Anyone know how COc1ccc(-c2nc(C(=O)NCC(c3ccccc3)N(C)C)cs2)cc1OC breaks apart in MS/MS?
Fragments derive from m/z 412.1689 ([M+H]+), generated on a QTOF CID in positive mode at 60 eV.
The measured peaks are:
{169.033, 1.000},{176.071, 0.680},{163.064, 0.227},{220.043, 0.212} (C11H10NO2S+),{248.038, 0.116} (C12H10NO3S+),{171.028, 0.050},{148.040, 0.043},{205.019, 0.031} (C10H7NO2S+),{103.055, 0.031} (C8H7+),{154.009, 0.021}
Collision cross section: 209.7
